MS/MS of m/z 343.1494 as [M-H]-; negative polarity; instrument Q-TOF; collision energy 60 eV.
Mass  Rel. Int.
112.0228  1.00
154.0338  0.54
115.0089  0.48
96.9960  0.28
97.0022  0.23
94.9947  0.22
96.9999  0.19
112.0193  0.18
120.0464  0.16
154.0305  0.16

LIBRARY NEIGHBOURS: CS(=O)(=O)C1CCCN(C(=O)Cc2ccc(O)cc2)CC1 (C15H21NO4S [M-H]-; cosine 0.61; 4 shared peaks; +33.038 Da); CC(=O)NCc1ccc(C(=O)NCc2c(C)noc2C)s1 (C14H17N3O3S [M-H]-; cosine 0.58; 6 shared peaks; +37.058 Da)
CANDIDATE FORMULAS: C14H27F2O5P (+0.8 ppm), C14H19F3N6O (-1.6 ppm), C19H24N2O2S (+2.4 ppm), C18H26ClFO3 (+3.6 ppm); 63 CHNOPSFCl formulas within 10 ppm
FORMULA: C19H24N2O2S
NAME: 5-(acetamidomethyl)-N-(3-methyl-3-phenylbutan-2-yl)thiophene-2-carboxamide
SMILES: CC(=O)NCc1ccc(C(=O)NC(C)C(C)(C)c2ccccc2)s1
